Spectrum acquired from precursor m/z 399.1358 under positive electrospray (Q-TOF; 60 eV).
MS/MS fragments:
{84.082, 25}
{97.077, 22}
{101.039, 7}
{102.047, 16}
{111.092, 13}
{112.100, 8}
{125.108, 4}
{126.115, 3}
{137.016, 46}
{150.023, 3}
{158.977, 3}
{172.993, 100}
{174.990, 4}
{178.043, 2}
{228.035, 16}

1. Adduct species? [M+H]+
2. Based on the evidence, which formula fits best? C18H24Cl2N4O2
3. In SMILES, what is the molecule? COCc1noc(C(C)N2CCN(CCc3ccc(Cl)c(Cl)c3)CC2)n1
4. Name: 1-[2-(3,4-dichlorophenyl)ethyl]-4-{1-[3-(methoxymethyl)-1,2,4-oxadiazol-5-yl]ethyl}piperazine
